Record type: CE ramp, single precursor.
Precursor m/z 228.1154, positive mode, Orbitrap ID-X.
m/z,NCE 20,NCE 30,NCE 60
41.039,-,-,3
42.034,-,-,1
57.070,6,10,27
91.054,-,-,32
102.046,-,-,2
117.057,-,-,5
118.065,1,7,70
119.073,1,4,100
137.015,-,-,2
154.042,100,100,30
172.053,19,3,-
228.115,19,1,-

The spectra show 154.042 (C8H9ClN+) as the strongest signal at low energy, with 119.073 (C8H9N+) taking its place at high energy.
The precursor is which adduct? [M+H]+. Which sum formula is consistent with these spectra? C12H18ClNO. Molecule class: Halobenzenes. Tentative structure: c1ccc(Cl)c(C(O)CNC(C)(C)C)c1.
